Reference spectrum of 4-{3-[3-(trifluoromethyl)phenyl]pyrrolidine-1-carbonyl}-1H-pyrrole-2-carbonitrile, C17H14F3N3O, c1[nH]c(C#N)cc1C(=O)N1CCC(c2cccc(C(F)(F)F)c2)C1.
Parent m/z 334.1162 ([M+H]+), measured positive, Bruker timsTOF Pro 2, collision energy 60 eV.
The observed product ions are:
# intense (>30%)
119.024,159.042
# moderate (5-30%)
91.030,109.045,115.055,128.062,129.070,130.078,133.045,159.061,164.044,179.068
# faint (<5%)
151.036,153.051,177.051
Collision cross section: 179.8
